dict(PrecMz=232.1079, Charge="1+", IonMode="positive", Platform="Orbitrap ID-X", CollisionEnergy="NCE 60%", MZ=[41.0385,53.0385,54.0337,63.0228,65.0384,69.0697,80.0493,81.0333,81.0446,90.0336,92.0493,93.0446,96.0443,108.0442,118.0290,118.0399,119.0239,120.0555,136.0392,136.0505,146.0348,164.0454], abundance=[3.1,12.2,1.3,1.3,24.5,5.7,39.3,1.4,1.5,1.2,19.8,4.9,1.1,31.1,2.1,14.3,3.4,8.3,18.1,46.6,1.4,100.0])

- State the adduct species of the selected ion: [M+H]+
- Candidate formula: C12H13N3O2
- Canonical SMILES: O=C(O)c1cnc2c(cnn2C2CCCC2)c1
